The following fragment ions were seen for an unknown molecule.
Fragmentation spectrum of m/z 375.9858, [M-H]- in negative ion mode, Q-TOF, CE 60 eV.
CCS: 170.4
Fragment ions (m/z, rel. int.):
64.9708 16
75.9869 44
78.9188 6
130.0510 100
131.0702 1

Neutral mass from [M-H]-: 375.9858 + 1.0073 = 376.9931 Da.
Elemental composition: C13H16BrNO5S, -0.5 ppm, RDBE 6.
Fragment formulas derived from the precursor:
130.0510 C5H8NO3-, loss of C8H7BrO2S
78.9188 Br-, loss of C13H15NO5S; bromide
75.9869 CH2NOS-, loss of C12H13BrO4
64.9708 HO2S-, loss of C13H14BrNO3
Verdict: 4-[2-(2-bromophenyl)ethanesulfonyl]morpholine-2-carboxylic acid, formula C13H16BrNO5S, SMILES O=C(O)C1CN(S(=O)(=O)CCc2ccccc2Br)CCO1.
